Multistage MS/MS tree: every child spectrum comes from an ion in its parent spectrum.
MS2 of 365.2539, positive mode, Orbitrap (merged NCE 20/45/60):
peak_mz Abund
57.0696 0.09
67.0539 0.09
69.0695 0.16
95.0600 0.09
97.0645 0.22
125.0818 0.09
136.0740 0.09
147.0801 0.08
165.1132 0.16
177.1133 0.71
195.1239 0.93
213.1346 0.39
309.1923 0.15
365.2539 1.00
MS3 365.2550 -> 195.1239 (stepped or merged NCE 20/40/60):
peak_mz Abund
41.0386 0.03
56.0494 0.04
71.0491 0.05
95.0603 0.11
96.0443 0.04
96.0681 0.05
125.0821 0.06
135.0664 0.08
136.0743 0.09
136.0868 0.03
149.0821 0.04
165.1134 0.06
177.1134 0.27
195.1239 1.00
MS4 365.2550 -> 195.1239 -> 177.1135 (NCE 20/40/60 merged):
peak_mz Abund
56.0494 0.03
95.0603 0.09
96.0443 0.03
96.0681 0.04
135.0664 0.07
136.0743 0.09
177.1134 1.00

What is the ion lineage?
C19H33N4O3+ -(C10H18O2)-> C9H15N4O+ -(H2O)-> C9H13N4+
Q: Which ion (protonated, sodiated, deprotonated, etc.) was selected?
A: [M+H]+
Q: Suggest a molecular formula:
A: C19H32N4O3
Q: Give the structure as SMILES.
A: CC(C)Cn1c(C2CCCO2)nnc1N1CC(C)OC2(CCOCC2)C1
